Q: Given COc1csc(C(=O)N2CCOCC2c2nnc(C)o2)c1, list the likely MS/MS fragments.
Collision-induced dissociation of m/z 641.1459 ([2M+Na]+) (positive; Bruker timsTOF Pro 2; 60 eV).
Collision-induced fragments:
75.0276 3
118.0655 15
119.0588 2 C5H8N2Na+
120.0816 15
131.0844 4
140.9994 3 C6H5O2S+
146.0970 27
174.0918 100
175.1077 2
332.0677 79 C13H15N3NaO4S+
